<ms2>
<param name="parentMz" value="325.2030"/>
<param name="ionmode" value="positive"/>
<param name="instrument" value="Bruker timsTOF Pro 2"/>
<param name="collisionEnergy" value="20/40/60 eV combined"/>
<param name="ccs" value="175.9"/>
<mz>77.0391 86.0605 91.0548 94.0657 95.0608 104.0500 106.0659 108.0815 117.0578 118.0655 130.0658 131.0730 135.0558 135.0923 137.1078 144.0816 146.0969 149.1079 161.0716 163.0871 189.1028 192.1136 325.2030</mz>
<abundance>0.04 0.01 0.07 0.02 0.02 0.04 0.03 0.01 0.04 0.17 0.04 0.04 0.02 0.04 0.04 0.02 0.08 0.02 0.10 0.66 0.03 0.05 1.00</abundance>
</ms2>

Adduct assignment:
[M+H]+
MONOISOTOPIC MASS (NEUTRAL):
324.1950
Give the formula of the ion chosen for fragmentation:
C19H25N4O+
Major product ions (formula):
163.0871 C9H11N2O+, 161.0716 C9H9N2O+, 118.0655 C8H8N+
What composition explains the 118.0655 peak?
C8H8N+
Q: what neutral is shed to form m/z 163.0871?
C10H14N2
Molecular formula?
C19H24N4O
DBE:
10
What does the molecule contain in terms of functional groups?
amide; aniline nitrogen; benzene ring; pyrrolidine; pyrazole
Compound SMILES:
N(c1ccccc1)C1CCN(C(=O)c2c3c(nn2C)CCCC3)C1
What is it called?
1-(2-methyl-4,5,6,7-tetrahydro-2H-indazole-3-carbonyl)-N-phenylpyrrolidin-3-amine
